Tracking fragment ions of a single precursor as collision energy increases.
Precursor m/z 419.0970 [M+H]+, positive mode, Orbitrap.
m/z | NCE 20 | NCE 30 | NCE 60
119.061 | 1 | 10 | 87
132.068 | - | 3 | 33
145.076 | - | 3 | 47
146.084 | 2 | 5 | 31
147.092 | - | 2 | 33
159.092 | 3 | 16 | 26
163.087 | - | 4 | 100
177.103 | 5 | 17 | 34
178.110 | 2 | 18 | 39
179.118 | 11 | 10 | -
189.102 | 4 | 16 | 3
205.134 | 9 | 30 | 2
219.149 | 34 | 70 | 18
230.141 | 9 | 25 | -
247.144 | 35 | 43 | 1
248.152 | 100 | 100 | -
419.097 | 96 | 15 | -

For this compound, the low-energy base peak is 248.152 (C14H20N2O2+) and the high-energy base peak is 163.087 (C9H11N2O+).
- Formula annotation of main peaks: 248.152 C14H20N2O2+; 247.144 C14H19N2O2+; 230.141 C14H18N2O+; 219.149 C13H19N2O+; 205.134 C12H17N2O+; 189.102 C11H13N2O+; 179.118 C10H15N2O+; 178.110 C10H14N2O+
- From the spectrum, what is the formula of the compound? C20H23BrN2O3
- Which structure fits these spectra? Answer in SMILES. CC(C)(Oc1ccc(Br)cc1)C(=O)Nc1ccccc1N1CCOCC1
- Name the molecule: 2-(4-bromophenoxy)-2-methyl-N-(2-morpholin-4-ylphenyl)propanamide
